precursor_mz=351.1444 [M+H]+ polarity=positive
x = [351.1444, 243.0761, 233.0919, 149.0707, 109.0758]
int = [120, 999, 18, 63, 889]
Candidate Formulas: C11H22N6O5S (-0.3 ppm), C11H19F5N4O3 (-1.7 ppm), C19H18N4O3 (-2.2 ppm); 38 CHNOPSFCl formulas within 5 ppm
Formula: C19H18N4O3
Smiles: COc1ccc(-c2cc(=O)n(CC(=O)Nc3cccc(C)n3)cn2)cc1
Instrument: Orbitrap ID-X
Collision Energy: 20% (normalized)
